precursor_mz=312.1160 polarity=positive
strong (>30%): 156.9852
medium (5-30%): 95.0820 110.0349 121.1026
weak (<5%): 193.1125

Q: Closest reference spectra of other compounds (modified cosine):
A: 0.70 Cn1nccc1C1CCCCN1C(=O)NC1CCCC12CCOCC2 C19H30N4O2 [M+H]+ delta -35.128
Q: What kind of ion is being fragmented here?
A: [M+H-H2O]+
Q: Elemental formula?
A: C16H21ClFNO3
Q: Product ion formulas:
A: 156.9852 C7H3ClFO+
Q: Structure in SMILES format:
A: CC(C)(CNC(=O)c1cc(Cl)ccc1F)C1(O)CCOCC1
Q: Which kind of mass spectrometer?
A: Bruker timsTOF Pro 2
Q: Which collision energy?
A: 40 eV
Q: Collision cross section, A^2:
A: 173.8
